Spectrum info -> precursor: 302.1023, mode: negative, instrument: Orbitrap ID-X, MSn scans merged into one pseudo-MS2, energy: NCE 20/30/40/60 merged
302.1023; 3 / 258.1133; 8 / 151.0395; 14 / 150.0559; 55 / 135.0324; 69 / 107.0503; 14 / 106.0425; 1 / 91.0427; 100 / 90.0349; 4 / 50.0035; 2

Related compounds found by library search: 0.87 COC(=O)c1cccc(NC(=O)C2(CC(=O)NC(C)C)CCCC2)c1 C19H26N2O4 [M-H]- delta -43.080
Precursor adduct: [M-H]-
From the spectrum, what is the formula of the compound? C16H17NO5
Product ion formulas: 150.0559 C8H8NO2-, 135.0324 C7H5NO2-, 91.0427 C6H5N-
Substructure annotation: carboxylic acid, ester, amide, methoxy, benzene ring
What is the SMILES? COC(=O)c1ccc(NC(=O)C2CC=CCC2C(=O)O)cc1
